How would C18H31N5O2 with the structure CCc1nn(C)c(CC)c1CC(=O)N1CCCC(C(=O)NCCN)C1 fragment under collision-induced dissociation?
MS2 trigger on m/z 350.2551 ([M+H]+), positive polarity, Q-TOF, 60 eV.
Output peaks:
Dominant	123.092 [C7H11N2+]; 151.124 [C9H15N2+]
Intermediate	121.077 [C7H9N2+]; 135.092 [C8H11N2+]; 136.100 [C8H12N2+]
Minor	70.065 [C4H8N+]; 126.092 [C7H12NO+]
Collision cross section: 180.0
